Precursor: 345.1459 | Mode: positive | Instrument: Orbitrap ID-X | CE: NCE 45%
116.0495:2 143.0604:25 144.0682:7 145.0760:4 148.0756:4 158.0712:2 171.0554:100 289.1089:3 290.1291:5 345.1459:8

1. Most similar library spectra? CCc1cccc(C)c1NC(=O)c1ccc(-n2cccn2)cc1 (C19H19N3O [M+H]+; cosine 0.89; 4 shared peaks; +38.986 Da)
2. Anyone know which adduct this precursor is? [M+H]+
3. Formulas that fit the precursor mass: C19H16N6O (+0.2 ppm), C15H27ClF2O2S (-0.6 ppm), C10H25ClN6O3S (-3.2 ppm), C13H26FO7P (-4.1 ppm); 35 CHNOPSFCl formulas within 5 ppm
4. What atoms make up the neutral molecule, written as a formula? C19H16N6O
5. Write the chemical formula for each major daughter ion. 171.0554 C10H7N2O+, 144.0682 C9H8N2+, 143.0604 C9H7N2+
6. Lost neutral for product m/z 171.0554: C9H10N4
7. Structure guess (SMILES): Cc1nc(-c2cccc(NC(=O)c3ccc(-n4ccnc4)cc3)c2)n[nH]1
